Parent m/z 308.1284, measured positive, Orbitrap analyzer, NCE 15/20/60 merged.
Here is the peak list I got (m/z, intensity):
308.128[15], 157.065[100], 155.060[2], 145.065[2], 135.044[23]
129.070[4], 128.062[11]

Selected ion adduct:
[M+H]+
Q: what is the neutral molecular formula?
C19H17NO3
Best-matching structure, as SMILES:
COc1ccc(C(=O)NCc2ccc(-c3ccoc3)cc2)cc1
